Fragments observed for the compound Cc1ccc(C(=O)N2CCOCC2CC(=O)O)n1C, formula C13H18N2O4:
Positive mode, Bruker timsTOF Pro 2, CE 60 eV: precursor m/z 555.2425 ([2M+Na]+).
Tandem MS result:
108.0423 | 12 / 122.0610 | 100 / 150.0543 | 8 / 162.0533 | 30 / 204.0623 | 13 / 204.0777 | 6 / 289.1167 | 74
Collision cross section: 222.3
